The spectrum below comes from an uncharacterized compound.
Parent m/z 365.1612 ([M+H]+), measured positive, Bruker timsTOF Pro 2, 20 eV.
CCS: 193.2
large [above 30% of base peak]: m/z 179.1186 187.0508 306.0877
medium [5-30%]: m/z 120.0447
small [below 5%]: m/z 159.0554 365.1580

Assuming [M+H]+, what neutral mass results? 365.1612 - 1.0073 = 364.1539 Da.
With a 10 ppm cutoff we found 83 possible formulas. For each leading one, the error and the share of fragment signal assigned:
C13H20N10OS -0.8 ppm, 100%
C20H20N4O3 +1.1 ppm, 100%
C10H18F2N10O3 +2.1 ppm, 100%
Coverage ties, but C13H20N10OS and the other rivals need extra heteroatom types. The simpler C20H20N4O3 is right (+1.1 ppm; RDBE 13).
Peak-by-peak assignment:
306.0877 C17H12N3O3+, loss of C3H9N
187.0508 C10H7N2O2+, loss of C10H14N2O
179.1186 C10H15N2O+, loss of C10H6N2O2
120.0447 C7H6NO+, loss of C13H15N3O2
Taken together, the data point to CCCNC(=O)c1ccccc1NC(=O)Cc1n[nH]c(=O)c2ccccc12 (C20H20N4O3).
